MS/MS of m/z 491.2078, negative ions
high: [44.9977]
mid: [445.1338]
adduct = [M+HCOO]-
neutral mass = 446.2100
formula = C21H30N6O3S
smiles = CC(C)n1cnc(S(=O)(=O)N2CCCC(C(=O)N3CCN(c4ccccn4)CC3)C2)c1
name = 1-(1-{[1-(PROPAN-2-YL)-1H-IMIDAZOL-4-YL]SULFONYL}PIPERIDINE-3-CARBONYL)-4-(PYRIDIN-2-YL)PIPERAZINE
instrument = Orbitrap ID-X
collision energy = 20% (normalized)
